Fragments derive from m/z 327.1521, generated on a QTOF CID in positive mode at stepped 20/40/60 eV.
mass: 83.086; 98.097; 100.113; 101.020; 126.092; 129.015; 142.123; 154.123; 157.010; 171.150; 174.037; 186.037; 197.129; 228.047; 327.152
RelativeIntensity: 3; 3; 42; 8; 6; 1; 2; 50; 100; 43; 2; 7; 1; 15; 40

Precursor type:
[M+H]+
Neutral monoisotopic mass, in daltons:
326.1442
Precursor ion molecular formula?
C16H21F2N2O3+
Label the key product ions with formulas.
228.047 C10H8F2NO3+, 171.150 C9H19N2O+, 157.010 C7H3F2O2+, 154.123 C9H16NO+, 100.113 C6H14N+
Which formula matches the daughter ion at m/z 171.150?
C9H19N2O+
Deduce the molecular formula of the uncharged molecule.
C16H20F2N2O3
Best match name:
N-[3-(azepan-1-yl)-3-oxopropyl]-2,4-difluoro-6-hydroxybenzamide
Inferred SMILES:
O=C(NCCC(=O)N1CCCCCC1)c1c(O)cc(F)cc1F
